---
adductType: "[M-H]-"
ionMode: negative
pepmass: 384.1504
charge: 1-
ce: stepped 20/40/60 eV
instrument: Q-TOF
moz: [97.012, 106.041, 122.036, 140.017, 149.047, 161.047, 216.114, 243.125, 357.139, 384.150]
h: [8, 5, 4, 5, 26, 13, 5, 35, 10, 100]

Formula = C19H23N5O2S
Smiles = Cc1cscc1C(=O)NC(C)C1CCN(c2ncnc3onc(C)c23)CC1
